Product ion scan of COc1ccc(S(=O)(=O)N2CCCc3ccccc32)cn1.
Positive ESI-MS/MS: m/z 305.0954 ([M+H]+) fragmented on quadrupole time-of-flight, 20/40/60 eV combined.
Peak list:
Large [above 30% of base peak] | 109.053 [C6H7NO+]	132.082 [C9H10N+]	133.089 [C9H11N+]	174.023 [C6H8NO3S+]	305.096 [C15H17N2O3S+]
Medium [5-30%] | 80.050 [C5H6N+]	117.058 [C8H7N+]
Small [below 5%] | 77.026 [C5H3N+]	78.034 [C5H4N+]	94.029 [C5H4NO+]	115.055 [C9H7+]	126.056	130.066 [C9H8N+]
Ion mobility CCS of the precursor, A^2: 166.5
